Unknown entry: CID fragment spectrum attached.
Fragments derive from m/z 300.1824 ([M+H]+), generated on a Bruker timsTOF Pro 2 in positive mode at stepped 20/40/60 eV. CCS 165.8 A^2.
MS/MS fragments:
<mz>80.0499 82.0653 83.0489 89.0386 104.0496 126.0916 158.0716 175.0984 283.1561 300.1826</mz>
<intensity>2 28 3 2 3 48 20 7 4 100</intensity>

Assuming [M+H]+, subtracting the adduct gives 300.1824 - 1.0073 = 299.1751 Da for the neutral.
Only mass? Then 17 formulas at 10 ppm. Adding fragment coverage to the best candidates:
C16H21N5O +1.7 ppm, 100%
C14H26N3O2P -3.8 ppm, 83%
C15H25NO5 +6.2 ppm, 78%
Top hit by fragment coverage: C16H21N5O [+1.7 ppm, RDBE 9]
Going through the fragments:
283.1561 C16H19N4O+, loss of ammonia (H3N)
175.0984 C9H11N4+, loss of C7H11NO
158.0716 C9H8N3+, loss of C7H14N2O
126.0916 C7H12NO+, loss of C9H10N4
104.0496 C7H6N+, loss of C9H16N4O
83.0489 C5H7O+, loss of C11H15N5
82.0653 C5H8N+, loss of C11H14N4O
All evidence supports C16H21N5O with the connectivity O=C(CC1CCNCC1)NCc1cccc(-n2cncn2)c1.
